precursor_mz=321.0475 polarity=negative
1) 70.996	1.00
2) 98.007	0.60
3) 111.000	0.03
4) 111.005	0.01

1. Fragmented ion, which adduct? [M-H]-
2. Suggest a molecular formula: C15H15ClN2O2S
3. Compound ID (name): N-[2-(4-chlorophenyl)oxolan-3-yl]-4-methyl-1,3-thiazole-5-carboxamide
4. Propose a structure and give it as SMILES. Cc1ncsc1C(=O)NC1CCOC1c1ccc(Cl)cc1
5. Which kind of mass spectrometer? Bruker timsTOF Pro 2
6. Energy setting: 40 eV
7. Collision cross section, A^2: 174.4
